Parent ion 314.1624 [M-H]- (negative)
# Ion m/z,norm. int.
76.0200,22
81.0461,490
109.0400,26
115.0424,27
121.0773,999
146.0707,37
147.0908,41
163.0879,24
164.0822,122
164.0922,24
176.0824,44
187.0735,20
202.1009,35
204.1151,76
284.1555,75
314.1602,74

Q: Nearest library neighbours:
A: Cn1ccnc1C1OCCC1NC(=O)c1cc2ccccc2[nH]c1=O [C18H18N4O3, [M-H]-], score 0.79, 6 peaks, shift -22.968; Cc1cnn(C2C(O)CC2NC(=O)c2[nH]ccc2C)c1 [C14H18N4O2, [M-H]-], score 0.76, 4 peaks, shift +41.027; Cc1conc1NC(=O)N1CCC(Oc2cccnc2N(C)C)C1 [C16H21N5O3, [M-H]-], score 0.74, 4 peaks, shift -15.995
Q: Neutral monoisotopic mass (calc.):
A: 315.1695
Q: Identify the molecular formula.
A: C16H21N5O2
Q: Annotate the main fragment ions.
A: 204.1151 C11H14N3O-; 176.0824 C9H10N3O-; 164.0822 C8H10N3O-; 121.0773 C7H9N2-; 81.0461 C4H5N2-
Q: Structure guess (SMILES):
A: CN(C)c1ccc(C(=O)NC2CCOC2c2ccnn2C)cn1
Q: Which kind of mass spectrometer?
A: Bruker timsTOF Pro 2
Q: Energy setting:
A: 40 eV
Q: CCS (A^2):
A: 181.1
